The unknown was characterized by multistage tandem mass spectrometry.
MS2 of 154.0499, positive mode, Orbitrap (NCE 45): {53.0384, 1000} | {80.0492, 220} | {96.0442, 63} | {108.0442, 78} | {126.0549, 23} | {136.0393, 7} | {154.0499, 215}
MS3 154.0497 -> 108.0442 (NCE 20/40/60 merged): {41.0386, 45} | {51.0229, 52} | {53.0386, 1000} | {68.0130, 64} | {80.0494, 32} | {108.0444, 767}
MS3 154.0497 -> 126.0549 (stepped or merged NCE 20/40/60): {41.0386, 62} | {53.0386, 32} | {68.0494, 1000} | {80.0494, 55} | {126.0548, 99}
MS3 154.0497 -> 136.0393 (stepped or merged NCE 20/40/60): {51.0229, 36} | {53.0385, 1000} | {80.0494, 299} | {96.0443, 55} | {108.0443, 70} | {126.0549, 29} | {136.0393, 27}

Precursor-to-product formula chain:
C7H8NO3+ -(CH2O2)-> C6H6NO+
C7H8NO3+ -(CO)-> C6H8NO2+
C7H8NO3+ -(H2O)-> C7H6NO2+
Which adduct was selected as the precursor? [M+H]+
Predicted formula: C7H7NO3
Compound: 2-cyclopropyl-1,3-oxazole-4-carboxylic acid
Best-matching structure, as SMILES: O=C(O)c1coc(C2CC2)n1
